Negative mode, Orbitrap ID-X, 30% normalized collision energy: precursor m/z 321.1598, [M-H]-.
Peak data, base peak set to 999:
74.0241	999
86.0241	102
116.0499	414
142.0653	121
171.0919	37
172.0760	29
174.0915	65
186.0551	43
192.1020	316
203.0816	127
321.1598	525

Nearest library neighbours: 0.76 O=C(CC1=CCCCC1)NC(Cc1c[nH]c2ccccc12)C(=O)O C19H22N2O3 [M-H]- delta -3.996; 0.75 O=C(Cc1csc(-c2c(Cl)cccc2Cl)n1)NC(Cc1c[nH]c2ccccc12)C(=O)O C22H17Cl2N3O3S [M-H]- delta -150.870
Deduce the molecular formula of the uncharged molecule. C20H22N2O2
Diagnostic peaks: 74.0241 = glycinate
Compound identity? N-(2-phenylpropyl)tryptophan
Structure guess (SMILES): CC(CNC(Cc1c[nH]c2ccccc12)C(=O)O)c1ccccc1
